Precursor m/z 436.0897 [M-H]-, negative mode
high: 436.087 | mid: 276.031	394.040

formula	C20H23NO6S2
groups	amide; sulfone; benzene ring
smiles	CC(C)Oc1ccccc1NC(=O)c1ccc(S(=O)(=O)C2CCS(=O)(=O)C2)cc1
instrument	Orbitrap ID-X
collision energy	NCE 20
